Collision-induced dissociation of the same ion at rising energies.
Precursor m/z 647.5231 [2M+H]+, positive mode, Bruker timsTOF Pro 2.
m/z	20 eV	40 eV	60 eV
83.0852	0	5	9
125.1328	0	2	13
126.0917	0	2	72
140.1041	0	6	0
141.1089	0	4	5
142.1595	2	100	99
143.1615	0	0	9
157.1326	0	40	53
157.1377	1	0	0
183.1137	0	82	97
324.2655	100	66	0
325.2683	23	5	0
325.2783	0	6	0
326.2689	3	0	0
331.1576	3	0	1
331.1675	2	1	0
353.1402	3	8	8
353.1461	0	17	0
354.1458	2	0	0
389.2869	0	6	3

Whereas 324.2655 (C18H34N3O2+) is the most intense fragment under gentle conditions, 142.1595 (C9H20N+) prevails under harsh ones.
Fragment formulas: 324.2655 C18H34N3O2+, 183.1137 C9H15N2O2+, 157.1326 C8H17N2O+, 142.1595 C9H20N+, 126.0917 C7H12NO+, 125.1328 C9H17+
Formula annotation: C18H33N3O2
Compound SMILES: CCC1CCCCC1CNC(=O)NC1CCC(C(=O)NC)CC1
What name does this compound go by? 4-({[(2-ethylcyclohexyl)methyl]carbamoyl}amino)-N-methylcyclohexane-1-carboxamide
